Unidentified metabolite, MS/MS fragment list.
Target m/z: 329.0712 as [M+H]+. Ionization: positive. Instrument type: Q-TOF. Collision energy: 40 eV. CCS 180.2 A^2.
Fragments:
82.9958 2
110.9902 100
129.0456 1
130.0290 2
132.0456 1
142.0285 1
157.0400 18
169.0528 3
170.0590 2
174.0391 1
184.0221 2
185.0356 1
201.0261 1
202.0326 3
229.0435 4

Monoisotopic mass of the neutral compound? 328.0630
Annotated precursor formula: C15H13N4O3S+
Main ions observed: 157.0400 C9H5N2O+, 110.9902 C5H3OS+
Composition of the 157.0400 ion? C9H5N2O+
For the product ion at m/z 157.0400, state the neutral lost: C6H8N2O2S
Provide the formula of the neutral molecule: C15H12N4O3S
RDBE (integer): 12
Functional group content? ester, amide, methoxy, benzene ring, thiophene
Enter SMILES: COC(=O)c1cn(-c2cccc(NC(=O)c3cccs3)c2)nn1
